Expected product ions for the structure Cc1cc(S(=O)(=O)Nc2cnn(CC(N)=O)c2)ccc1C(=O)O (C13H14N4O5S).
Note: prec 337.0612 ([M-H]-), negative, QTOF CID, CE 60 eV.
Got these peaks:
155.018; 100 / 107.055; 6 / 107.051; 25 / 91.059; 8 / 91.055; 33 / 81.033; 3 / 63.964; 8
Ion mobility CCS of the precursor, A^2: 165.8
